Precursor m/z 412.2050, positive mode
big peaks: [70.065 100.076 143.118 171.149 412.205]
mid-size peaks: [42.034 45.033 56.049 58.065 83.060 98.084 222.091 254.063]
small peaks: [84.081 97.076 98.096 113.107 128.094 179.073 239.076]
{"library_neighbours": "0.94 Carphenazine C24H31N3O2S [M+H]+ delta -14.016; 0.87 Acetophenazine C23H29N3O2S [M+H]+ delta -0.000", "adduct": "[M+H]+", "formula": "C23H29N3O2S", "class": "Organoheterocyclic compounds > Benzothiazines > Phenothiazines", "smiles": "CC(=O)c1ccc2c(c1)N(CCCN1CCN(CCO)CC1)c1ccccc1S2", "name": "Acetophenazine", "instrument": "Orbitrap ID-X, MSn scans merged into one pseudo-MS2", "collision_energy": "NCE 20/40/45/60 merged"}
